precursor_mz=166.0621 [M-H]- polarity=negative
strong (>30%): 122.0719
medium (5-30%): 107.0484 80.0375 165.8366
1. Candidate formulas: C7H9N3O2 (-0.6 ppm)
2. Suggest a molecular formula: C7H9N3O2
3. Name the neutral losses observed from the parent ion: CO2 (carbon dioxide) to 122.0719
4. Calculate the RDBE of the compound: 5
5. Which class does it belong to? Amino acids, peptides, and analogues
6. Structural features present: carboxylic acid; secondary amine; imidazole
7. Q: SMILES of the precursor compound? n1c[nH]c2c1CC(C(=O)O)NC2
8. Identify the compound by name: Spinacine
9. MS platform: Orbitrap ID-X
10. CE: 20% (normalized)
